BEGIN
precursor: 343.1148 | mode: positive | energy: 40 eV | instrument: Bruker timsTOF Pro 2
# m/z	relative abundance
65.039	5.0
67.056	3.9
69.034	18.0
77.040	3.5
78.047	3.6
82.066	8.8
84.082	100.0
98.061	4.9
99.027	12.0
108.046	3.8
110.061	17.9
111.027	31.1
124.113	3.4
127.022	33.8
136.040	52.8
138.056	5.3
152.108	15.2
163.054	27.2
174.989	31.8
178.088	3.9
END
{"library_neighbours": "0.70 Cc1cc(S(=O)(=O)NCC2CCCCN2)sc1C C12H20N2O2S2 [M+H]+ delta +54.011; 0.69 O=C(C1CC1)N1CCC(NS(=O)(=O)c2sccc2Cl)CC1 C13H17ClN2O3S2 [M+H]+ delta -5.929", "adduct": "[M+H]+", "candidate_formulas": "C15H22N2O3S2 (+1.0 ppm), C17H17F3O4 (-1.1 ppm), C12H20F2N2O5S (+4.2 ppm), C12H21ClF2N4OS (-5.1 ppm), C14H17F2N4O2P (+5.3 ppm); 83 CHNOPSFCl formulas within 10 ppm", "formula": "C15H22N2O3S2", "fragments": "174.989 C6H7O2S2+, 111.027 C6H7S+, 110.061 C6H8NO+, 84.082 C5H10N+, 69.034 C4H5O+", "smiles": "Cc1cc(C)c(S(=O)(=O)NC2CCN(C(=O)C3CC3)CC2)s1"}
